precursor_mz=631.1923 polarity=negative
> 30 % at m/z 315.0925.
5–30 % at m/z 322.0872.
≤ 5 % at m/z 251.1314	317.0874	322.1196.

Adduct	[2M-H]-
Formula	C15H16N4O2S
Precursor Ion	C30H31N8O4S2-
Instrument	Bruker timsTOF Pro 2
Collision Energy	20 eV
Ccs	227.0
